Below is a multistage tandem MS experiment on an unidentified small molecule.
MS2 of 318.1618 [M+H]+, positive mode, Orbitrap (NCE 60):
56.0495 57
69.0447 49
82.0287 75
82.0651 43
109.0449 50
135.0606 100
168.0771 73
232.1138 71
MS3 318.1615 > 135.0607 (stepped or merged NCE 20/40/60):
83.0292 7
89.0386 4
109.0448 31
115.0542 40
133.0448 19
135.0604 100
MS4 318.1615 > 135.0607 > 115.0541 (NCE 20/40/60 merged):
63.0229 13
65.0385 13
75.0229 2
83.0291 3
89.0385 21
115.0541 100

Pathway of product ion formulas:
C17H21FN3O2+ -(C8H13N3O2)-> C9H8F+ -(FH)-> C9H7+
{"formula": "C17H20FN3O2", "smiles": "Cn1c(N2CCC(c3cccc(F)c3)CC2)cc(=O)n(C)c1=O"}
